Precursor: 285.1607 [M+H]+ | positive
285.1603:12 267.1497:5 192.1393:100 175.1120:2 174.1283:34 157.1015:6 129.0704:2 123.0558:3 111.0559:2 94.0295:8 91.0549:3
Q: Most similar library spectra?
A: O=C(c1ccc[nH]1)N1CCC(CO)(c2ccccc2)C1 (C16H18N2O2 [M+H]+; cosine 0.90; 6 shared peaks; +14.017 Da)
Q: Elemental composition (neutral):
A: C17H20N2O2
Q: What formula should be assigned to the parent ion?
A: C17H21N2O2+
Q: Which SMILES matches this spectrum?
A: C1(CO)(Cc2ccccc2)CCCN1C(=O)c1ccc[nH]1
Q: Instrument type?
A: Bruker timsTOF Pro 2
Q: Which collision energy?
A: 20 eV
